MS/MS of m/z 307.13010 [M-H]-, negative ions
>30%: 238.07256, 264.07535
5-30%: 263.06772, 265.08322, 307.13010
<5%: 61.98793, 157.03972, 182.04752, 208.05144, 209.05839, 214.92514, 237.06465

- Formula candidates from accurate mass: C14H26FO2PS (-0.5 ppm), C13H22F2N2O2S (+1.2 ppm), C8H17F5N6O (-3.3 ppm), C16H16N6O (-3.8 ppm), C13H25O6P (-4.9 ppm); 18 CHNOPSFCl formulas within 5 ppm
- Formula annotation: C16H16N6O
- Precursor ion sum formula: C16H15N6O-
- What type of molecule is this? Hydroxyindoles
- Putative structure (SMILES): CC(C)n1nc(-c2cc3cc(O)ccc3[nH]2)c2c(N)ncnc21
- Which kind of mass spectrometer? Orbitrap ID-X
- Collision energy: NCE 45%
